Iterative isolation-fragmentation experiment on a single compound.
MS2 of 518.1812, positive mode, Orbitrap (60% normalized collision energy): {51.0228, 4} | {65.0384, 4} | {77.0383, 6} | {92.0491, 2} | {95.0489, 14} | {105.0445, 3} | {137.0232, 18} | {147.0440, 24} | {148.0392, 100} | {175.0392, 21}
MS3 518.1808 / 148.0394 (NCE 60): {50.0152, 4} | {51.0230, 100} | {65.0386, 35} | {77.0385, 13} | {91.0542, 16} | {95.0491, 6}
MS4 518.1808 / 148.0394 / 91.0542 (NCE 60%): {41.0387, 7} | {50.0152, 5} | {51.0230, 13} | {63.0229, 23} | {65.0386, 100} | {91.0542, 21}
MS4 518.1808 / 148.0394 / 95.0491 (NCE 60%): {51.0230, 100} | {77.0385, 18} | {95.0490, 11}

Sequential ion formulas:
C29H28NO8+, minus C21H22O6 gives C8H6NO2+
Note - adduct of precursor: [M+H]+
Neutral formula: C29H27NO8
Can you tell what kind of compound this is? Benzophenones
Best-matching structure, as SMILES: O=C(O)CCc1cc(C(=O)c2ccc(OC3CCCC3)cc2O)ccc1OCc1ccc2c(=O)[nH]oc2c1
